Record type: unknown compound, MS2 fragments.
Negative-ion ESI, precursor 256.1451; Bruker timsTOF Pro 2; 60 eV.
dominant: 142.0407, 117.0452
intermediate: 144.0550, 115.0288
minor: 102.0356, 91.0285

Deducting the [M-H]- adduct from the precursor gives 256.1451 + 1.0073 = 257.1524 Da.
Tolerance 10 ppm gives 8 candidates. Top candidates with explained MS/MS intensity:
C15H19N3O -1.7 ppm, 100%
C12H20FN3O2 -6.1 ppm, 90%
C13H24NO2P -8.1 ppm, 99%
C14H24ClNO -8.8 ppm, 99%
Of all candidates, C15H19N3O explains the product ions best (-1.7 ppm, RDBE 8).
With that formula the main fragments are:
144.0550 C8H6N3-, loss of C7H12O
142.0407 C8H4N3-, loss of C7H14O
Fragment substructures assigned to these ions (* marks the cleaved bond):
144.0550 *Nc1ncnc2ccccc12
142.0407 *Nc1ncnc2ccccc12
The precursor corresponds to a C15H19N3O species with structure c1ccc2c(NCCCC3CCOC3)ncnc2c1.
